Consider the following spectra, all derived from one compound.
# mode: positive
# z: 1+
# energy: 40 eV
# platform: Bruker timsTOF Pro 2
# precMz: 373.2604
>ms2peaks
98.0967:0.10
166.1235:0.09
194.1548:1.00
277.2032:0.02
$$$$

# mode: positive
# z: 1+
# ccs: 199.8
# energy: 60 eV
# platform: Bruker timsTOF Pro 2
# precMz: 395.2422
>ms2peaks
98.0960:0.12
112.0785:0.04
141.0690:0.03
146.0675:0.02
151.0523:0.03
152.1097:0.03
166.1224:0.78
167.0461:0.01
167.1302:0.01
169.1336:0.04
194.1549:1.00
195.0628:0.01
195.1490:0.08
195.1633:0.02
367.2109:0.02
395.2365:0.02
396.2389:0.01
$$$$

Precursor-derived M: 372.2531 from 373.2604 as [M+H]+, 372.2530 from 395.2422 as [M+Na]+.
1. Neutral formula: C21H32N4O2
2. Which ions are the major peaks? from the [M+Na]+ precursor, 194.1549 C12H20NO+, 166.1224 C10H16NO+, 98.0960 C6H12N+
3. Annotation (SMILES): O=C(CC1CCC1)Nc1cnn(CC2CCCCN2C(=O)CC2CCC2)c1
